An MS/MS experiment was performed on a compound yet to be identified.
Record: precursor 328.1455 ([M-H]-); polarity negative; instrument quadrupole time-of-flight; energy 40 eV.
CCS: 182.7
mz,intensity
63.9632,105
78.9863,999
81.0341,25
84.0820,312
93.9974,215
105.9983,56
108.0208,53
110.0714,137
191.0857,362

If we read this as [M-H]-, the neutral should be 328.1455 + 1.0073 = 329.1528 Da.
The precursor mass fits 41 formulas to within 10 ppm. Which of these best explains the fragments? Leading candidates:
C10H24FN5O4S -1.6 ppm, 98%
C13H23N5O3S +1.9 ppm, 100%
C11H28N3O4PS -3.2 ppm, 98%
C11H25FN3O5P +3.6 ppm, 93%
C9H22F2N7O2P -3.9 ppm, 93%
Equal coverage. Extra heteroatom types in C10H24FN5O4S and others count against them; C13H23N5O3S stands (+1.9 ppm, RDBE 5).
Identify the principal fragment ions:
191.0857 C7H15N2O2S-, loss of C6H7N3O
110.0714 C5H8N3-, loss of C8H14N2O3S
108.0208 C4H2N3O-, loss of C9H20N2O2S
105.9983 C2H4NO2S-, loss of C11H18N4O
93.9974 CH4NO2S-, loss of C12H18N4O
84.0820 C5H10N-, loss of C8H12N4O3S
78.9863 CH3O2S-, loss of C12H19N5O
63.9632 O2S-, loss of C13H22N5O
The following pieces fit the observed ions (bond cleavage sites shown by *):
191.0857 *N(C)C1CCN(S(C)(=O)=O)CC1
110.0714 *Nc1cnn(CC)c1
108.0208 *C(=O)Nc1cnn(*)c1
93.9974 *N(*)S(C)(=O)=O
Final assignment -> 3-(1-ethyl-1H-pyrazol-4-yl)-1-(1-methanesulfonylpiperidin-4-yl)-1-methylurea, C13H23N5O3S, CCn1cc(NC(=O)N(C)C2CCN(S(C)(=O)=O)CC2)cn1
